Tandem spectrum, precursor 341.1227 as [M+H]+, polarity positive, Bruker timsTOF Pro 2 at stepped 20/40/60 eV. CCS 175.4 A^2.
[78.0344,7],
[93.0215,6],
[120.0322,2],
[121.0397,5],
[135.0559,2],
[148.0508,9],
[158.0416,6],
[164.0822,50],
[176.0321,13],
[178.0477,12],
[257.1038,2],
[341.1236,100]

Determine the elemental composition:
C15H15F3N4O2
Fragmentation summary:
178.0477 C7H7F3NO+, 176.0321 C7H5F3NO+, 164.0822 C8H10N3O+, 158.0416 C7H6F2NO+, 148.0508 C7H6N3O+, 121.0397 C6H5N2O+
Any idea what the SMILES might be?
CN(C)c1cncc(NC(=O)c2cccc(OCC(F)(F)F)n2)c1
